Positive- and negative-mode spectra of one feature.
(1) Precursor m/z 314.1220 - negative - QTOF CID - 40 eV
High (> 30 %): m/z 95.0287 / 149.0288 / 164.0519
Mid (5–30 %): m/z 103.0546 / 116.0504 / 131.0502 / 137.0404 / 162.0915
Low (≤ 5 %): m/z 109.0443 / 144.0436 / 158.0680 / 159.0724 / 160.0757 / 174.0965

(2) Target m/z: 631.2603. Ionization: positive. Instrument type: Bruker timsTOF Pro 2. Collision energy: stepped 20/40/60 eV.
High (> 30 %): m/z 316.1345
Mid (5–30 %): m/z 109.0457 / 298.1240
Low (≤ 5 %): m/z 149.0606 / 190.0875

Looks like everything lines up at 315.1293 from 314.1220 as [M-H]-, 315.1265 from 631.2603 as [2M+H]+ neutral.
Formula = C18H18FNO3
Fragments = from the [M-H]- precursor, 149.0288 C8H4FNO-, 131.0502 C9H7O-, 116.0504 C8H6N-
Smiles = CN(Cc1ccccc1F)C(=O)CCc1ccc(C(=O)O)cc1
Name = 4-(2-{[(2-fluorophenyl)methyl](methyl)carbamoyl}ethyl)benzoic acid
